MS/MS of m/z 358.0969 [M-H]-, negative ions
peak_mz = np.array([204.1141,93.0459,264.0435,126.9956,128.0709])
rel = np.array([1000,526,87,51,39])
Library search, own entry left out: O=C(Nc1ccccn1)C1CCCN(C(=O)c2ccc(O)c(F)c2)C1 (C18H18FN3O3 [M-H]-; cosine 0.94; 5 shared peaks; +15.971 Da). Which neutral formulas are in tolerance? C11H17F4N5O2S (+0.7 ppm), C9H20ClFN7O3P (+1.1 ppm), C18H18ClN3O3 (+1.4 ppm), C24H13N3O (-4.7 ppm); 91 CHNOPSFCl formulas within 10 ppm. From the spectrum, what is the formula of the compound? C18H18ClN3O3. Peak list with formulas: 264.0435 C13H11ClNO3-; 204.1141 C11H14N3O-; 126.9956 C6H4ClO-; 93.0459 C5H5N2-. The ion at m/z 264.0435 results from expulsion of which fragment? C5H6N2. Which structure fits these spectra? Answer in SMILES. c1c(C(=O)N2CCC(C(=O)Nc3ccccn3)CC2)ccc(O)c1Cl. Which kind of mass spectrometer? Bruker timsTOF Pro 2. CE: 40 eV. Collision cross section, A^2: 195.9.
